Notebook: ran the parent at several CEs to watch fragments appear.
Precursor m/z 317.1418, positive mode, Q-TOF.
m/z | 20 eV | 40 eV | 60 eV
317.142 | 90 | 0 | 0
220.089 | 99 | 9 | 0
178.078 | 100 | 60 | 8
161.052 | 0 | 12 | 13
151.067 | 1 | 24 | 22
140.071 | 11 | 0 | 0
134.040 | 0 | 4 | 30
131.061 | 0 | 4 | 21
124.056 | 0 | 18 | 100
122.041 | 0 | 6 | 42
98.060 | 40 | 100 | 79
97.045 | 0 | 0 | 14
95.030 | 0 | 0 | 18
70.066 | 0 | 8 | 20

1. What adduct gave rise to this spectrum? [M+H]+
2. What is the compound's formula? C16H17FN4O2
3. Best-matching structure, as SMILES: N(C(=O)CC1CCCC(=O)N1)c1cnn(-c2ccccc2F)c1
